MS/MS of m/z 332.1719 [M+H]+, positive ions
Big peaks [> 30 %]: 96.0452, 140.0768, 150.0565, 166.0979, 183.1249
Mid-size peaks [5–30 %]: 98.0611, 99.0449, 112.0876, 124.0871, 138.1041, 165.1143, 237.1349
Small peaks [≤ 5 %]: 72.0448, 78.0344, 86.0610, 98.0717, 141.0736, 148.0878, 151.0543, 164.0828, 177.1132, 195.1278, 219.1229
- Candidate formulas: C16H21N5O3 (+0.6 ppm), C16H29NO2S2 (+2.0 ppm), C12H25F3N3O2P (+2.9 ppm), C10H26ClN5O5 (+7.2 ppm); 35 CHNOPSFCl formulas within 10 ppm
- What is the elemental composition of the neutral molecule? C16H21N5O3
- Proposed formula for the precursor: C16H22N5O3+
- Proposed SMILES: CCc1n[nH]c(C2CN(C(=O)CCn3ccccc3=O)CCO2)n1
- Which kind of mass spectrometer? Bruker timsTOF Pro 2
- Which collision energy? 40 eV
- CCS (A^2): 170.6
